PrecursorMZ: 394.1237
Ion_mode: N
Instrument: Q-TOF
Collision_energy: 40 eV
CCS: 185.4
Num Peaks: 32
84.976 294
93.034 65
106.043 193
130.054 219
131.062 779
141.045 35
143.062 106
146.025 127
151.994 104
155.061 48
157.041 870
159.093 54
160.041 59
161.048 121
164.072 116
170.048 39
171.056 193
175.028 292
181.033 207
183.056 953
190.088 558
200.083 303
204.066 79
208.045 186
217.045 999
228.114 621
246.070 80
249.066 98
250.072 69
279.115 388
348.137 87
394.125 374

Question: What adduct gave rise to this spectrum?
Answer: [M-H]-
Question: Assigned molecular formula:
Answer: C21H21N3O3S
Question: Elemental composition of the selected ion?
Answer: C21H20N3O3S-
Question: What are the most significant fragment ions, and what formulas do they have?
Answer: 217.045 C11H9N2OS-; 183.056 C11H7N2O-; 157.041 C9H5N2O-
Question: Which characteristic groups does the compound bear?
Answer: amide; thioether; benzene ring; indole
Question: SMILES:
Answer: CCOc1ccc(C(=O)N2CSCC2C(=O)Nc2ccc3[nH]ccc3c2)cc1
Question: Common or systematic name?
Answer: 3-(4-ethoxybenzoyl)-N-(1H-indol-5-yl)-1,3-thiazolidine-4-carboxamide
